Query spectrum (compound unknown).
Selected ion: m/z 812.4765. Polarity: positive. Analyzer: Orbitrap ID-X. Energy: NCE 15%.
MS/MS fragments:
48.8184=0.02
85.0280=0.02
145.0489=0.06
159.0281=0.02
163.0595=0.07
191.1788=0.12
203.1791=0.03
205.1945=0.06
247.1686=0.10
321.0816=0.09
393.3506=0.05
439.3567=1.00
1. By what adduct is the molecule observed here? [M+NH4]+
2. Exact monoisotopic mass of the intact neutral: 794.4453
3. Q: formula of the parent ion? C42H70NO14+
4. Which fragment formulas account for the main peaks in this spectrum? 439.3567 C30H47O2+, 393.3506 C29H45+, 321.0816 C12H17O10+, 247.1686 C16H23O2+, 205.1945 C15H25+, 191.1788 C14H23+, 163.0595 C6H11O5+, 145.0489 C6H9O4+
5. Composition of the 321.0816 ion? C12H17O10+
6. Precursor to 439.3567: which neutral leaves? C12H23NO12
7. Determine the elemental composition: C42H66O14
8. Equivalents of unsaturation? 10
9. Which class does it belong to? Prenol lipids
10. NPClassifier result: Terpenoids; Triterpenoids; Oleanane triterpenoids
11. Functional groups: carboxylic acid, alcohol, glycoside
12. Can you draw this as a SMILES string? CC1(C)CCC2(C(=O)O)CCC3(C)C(=CCC4C5(C)CCC(OC6OC(C(=O)O)C(O)C(O)C6OC6OC(CO)C(O)C(O)C6O)C(C)(C)C5CCC43C)C2C1
13. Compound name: Zingibroside R1
